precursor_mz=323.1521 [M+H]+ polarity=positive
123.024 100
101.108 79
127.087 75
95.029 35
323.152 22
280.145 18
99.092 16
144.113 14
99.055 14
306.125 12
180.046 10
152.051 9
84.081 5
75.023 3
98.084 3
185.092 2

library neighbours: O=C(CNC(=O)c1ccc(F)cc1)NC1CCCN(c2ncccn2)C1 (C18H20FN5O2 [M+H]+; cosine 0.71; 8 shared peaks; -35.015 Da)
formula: C15H19FN4O3
groups: amide; urea; benzene ring; aryl fluoride
smiles: NC(=O)N1CCCN(C(=O)CNC(=O)c2cccc(F)c2)CC1
instrument: Bruker timsTOF Pro 2
collision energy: stepped 20/40/60 eV
ccs: 168.7
